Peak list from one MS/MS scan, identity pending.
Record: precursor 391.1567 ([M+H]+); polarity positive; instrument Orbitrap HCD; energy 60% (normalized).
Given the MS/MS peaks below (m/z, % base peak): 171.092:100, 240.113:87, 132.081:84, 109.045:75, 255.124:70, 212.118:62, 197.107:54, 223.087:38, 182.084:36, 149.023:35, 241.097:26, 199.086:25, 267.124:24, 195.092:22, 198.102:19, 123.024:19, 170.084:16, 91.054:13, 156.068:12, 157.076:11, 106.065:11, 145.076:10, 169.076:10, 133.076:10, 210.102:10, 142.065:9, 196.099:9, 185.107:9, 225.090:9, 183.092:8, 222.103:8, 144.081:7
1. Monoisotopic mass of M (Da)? 390.1492
2. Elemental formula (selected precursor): C22H20FN4O2+
3. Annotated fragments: 267.124 C15H15N4O+, 255.124 C14H15N4O+, 109.045 C7H6F+
4. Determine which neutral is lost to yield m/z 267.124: C7H5FO
5. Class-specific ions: 109.045 = fluorobenzyl
6. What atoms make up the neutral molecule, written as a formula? C22H19FN4O2
7. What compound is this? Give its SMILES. Cc1ccc(-n2nc3c(=O)n(CC(=O)c4ccc(F)cc4)nc(C)c3c2C)cc1
